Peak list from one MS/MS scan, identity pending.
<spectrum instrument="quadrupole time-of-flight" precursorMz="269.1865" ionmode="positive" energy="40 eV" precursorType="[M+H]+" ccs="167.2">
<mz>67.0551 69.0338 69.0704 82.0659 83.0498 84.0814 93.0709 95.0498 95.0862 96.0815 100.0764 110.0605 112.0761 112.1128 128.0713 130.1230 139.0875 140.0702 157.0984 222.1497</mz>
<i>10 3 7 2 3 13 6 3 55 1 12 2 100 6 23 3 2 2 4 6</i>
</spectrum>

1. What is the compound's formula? C14H24N2O3
2. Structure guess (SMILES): CC1(C(=O)NCC2(CO)CCCC2)CCC(=O)NC1
